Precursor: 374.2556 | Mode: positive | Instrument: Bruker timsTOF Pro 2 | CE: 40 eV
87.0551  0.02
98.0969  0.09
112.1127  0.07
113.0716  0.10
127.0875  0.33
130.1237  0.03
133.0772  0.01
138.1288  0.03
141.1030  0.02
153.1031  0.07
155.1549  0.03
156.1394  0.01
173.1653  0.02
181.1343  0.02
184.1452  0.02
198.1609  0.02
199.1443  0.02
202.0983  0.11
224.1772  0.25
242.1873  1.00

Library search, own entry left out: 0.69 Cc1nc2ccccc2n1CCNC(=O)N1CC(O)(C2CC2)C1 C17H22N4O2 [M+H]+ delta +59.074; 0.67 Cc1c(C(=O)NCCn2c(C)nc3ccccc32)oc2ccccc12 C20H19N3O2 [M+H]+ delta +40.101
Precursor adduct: [M+H]+
Monoisotopic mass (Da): 373.2478
Elemental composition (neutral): C20H31N5O2
What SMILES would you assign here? c1ccc2nc(C)n(CCNC(=O)N3CCN(CC(C)(C)O)C(C)C3)c2c1
